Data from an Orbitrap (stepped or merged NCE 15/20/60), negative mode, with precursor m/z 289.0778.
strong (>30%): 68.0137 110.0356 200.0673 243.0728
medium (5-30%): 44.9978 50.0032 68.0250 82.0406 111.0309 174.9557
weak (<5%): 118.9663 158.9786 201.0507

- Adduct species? [M+HCOO]-
- Parent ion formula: C9H13N4O7-
- Interpret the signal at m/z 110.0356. C4H4N3O-
- What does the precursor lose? CH2O2 (formic acid from the adduct) to 243.0728
- Formula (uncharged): C8H12N4O5
- Give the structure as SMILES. Nc1ncn(C2OC(CO)C(O)C2O)c(=O)n1
- Name: 5-azacytidine
- Taxa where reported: Streptomyces sparsogenes
